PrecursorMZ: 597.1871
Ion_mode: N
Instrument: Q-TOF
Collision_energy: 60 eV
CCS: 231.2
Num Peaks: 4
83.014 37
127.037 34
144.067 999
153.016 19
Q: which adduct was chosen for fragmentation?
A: [2M-H]-
Q: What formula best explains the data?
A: C14H15F2NO4
Q: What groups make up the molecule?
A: carboxylic acid; amide; benzene ring; morpholine; aryl fluoride
Q: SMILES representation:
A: O=C(O)CC1COCCN1C(=O)Cc1ccc(F)c(F)c1
